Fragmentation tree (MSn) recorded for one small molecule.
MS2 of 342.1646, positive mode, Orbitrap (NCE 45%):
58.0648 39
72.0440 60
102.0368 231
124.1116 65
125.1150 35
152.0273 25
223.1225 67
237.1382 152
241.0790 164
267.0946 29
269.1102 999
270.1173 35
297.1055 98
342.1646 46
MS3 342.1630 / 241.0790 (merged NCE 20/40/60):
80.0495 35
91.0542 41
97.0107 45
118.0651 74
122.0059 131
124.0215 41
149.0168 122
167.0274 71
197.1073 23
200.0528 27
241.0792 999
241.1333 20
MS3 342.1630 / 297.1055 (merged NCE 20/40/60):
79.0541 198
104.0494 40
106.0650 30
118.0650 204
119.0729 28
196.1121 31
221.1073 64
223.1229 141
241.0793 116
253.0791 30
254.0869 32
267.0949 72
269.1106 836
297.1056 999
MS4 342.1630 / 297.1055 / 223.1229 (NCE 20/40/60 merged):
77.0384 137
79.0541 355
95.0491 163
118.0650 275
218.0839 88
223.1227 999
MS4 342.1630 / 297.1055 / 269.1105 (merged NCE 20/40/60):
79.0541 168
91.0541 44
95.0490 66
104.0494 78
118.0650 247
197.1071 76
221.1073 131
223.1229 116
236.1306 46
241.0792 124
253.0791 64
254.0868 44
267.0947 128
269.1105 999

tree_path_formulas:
C19H24N3OS+, minus C5H11NO gives C14H13N2S+
C19H24N3OS+, minus C2H7N gives C17H17N2OS+, minus C2H2OS gives C15H15N2+
C19H24N3OS+, minus C2H7N gives C17H17N2OS+, minus CO gives C16H17N2S+
1. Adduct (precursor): [M+H]+
2. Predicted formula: C19H23N3OS
3. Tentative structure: Cc1cccc(-c2nc3c(c(SCC(=O)N(C)C)n2)CCCC3)c1
